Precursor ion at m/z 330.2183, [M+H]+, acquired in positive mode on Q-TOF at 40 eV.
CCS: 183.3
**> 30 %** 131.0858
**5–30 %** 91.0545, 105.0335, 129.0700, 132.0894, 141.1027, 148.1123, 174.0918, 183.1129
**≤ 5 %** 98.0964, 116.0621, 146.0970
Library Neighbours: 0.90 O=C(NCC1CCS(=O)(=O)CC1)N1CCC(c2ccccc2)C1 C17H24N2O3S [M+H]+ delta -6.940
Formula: C19H27N3O2
Fragments: 183.1129 C9H15N2O2+, 174.0918 C11H12NO+, 148.1123 C10H14N+, 141.1027 C7H13N2O+, 131.0858 C10H11+, 129.0700 C10H9+, 105.0335 C7H5O+, 91.0545 C7H7+
Diagnostic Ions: 91.0545 = benzyl/tropylium
Smiles: CC(=O)N1CCC(CNC(=O)N2CCC(c3ccccc3)C2)CC1
